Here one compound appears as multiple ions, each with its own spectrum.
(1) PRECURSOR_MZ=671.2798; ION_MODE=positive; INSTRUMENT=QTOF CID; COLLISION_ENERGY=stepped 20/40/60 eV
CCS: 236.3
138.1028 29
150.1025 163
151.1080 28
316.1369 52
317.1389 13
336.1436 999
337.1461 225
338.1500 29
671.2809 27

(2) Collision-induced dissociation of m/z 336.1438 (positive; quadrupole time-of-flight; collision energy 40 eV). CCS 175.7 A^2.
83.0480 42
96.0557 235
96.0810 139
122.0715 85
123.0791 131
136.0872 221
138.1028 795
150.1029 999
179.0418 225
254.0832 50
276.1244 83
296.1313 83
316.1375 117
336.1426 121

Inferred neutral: 335.1363 from 671.2798 as [2M+H]+; 335.1365 from 336.1438 as [M+H]+
Formula: C16H16F3N5
Fragments: from the [2M+H]+ precursor, 336.1436 C16H17F3N5+, 316.1369 C16H16F2N5+, 150.1025 C8H12N3+
Smiles: N#Cc1ccc(C(F)(F)F)c(NCc2nnc3n2CCCCC3)c1
